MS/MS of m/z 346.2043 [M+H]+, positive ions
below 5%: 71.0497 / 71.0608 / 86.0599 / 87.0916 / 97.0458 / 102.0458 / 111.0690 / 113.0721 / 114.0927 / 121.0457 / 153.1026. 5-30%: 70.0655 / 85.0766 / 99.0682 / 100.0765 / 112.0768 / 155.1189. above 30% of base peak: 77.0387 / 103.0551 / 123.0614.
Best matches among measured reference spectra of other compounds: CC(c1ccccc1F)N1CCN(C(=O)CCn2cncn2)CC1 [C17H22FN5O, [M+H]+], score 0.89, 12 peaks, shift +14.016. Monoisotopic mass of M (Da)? 345.1965. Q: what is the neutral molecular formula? C18H24FN5O. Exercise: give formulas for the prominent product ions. 155.1189 C8H15N2O+; 123.0614 C8H8F+; 113.0721 C5H9N2O+; 112.0768 C6H10NO+; 100.0765 C5H10NO+; 85.0766 C4H9N2+; 77.0387 C6H5+; 70.0655 C4H8N+. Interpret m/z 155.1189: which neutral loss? C10H10FN3. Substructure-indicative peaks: 77.0387 = phenyl. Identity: 1-{4-[1-(2-fluorophenyl)ethyl]piperazin-1-yl}-4-(1H-1,2,4-triazol-1-yl)butan-1-one. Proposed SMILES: CC(c1ccccc1F)N1CCN(C(=O)CCCn2cncn2)CC1. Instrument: Bruker timsTOF Pro 2. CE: 60 eV. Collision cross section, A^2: 174.7.
